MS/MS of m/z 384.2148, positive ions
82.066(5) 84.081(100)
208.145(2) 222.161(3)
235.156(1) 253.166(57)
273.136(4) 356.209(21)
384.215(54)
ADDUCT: [M+H]+
NEUTRAL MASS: 383.2070
FORMULA: C19H25N7O2
FRAGMENTS: 222.161 C12H20N3O+, 84.081 C5H10N+, 82.066 C5H8N+
GROUPS: amide; tertiary amine; benzene ring; piperazine; pyrrolidine
NAME: 1-[4-(1-methylpyrrolidine-2-carbonyl)piperazin-1-yl]-2-(5-phenyl-2H-1,2,3,4-tetrazol-2-yl)ethan-1-one
SMILES: C(=O)(Cn1nnc(-c2ccccc2)n1)N1CCN(C(=O)C2CCCN2C)CC1
INSTRUMENT: Bruker timsTOF Pro 2
COLLISION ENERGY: stepped 20/40/60 eV
CCS: 187.3
